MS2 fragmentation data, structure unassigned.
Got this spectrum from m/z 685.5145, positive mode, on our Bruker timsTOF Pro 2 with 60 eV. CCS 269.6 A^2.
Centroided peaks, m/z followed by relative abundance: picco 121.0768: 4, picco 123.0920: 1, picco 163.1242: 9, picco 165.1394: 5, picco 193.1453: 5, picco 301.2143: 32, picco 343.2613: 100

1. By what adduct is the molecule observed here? [2M+H]+
2. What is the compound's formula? C19H30N6
3. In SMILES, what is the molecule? CN(c1ccc(CN2CCn3c(nnc3C(C)(C)C)C2)cn1)C(C)C
